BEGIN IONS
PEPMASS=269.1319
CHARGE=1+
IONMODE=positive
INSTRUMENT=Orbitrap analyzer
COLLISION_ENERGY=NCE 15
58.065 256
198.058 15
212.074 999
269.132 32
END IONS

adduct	[M+H]+
formula	C13H20N2O2S
smiles	COC(=O)c1c(N)sc2c1CC(C)(C)NC2(C)C
